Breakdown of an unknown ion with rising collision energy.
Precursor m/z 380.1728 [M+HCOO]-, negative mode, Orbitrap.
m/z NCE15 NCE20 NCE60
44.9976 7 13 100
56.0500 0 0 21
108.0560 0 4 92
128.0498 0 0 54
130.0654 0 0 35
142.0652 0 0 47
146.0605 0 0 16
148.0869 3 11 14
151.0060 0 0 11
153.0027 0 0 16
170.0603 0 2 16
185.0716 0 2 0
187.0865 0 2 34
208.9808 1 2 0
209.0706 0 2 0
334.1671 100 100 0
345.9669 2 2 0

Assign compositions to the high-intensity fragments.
334.1671 C19H20N5O-; 187.0865 C11H11N2O-; 170.0603 C11H8NO-; 148.0869 C8H10N3-; 142.0652 C10H8N-; 130.0654 C9H8N-; 128.0498 C9H6N-; 108.0560 C5H6N3-
Composition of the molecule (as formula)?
C19H21N5O
Candidate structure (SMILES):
Cc1ccc(N2CC(N(C)C(=O)Cc3c[nH]c4ccccc34)C2)nn1
